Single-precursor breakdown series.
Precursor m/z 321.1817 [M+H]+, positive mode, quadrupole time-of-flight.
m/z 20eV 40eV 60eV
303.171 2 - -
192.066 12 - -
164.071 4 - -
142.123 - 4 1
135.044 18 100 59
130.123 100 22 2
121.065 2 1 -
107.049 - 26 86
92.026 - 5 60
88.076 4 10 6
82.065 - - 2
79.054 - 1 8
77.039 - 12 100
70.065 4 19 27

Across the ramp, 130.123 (C7H16NO+) is the base peak at the low end and 77.039 (C6H5+) at the high end.
Give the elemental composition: C17H24N2O4. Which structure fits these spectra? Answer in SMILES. COc1cccc(C(=O)NCC(=O)N2CCC(OC(C)C)C2)c1.
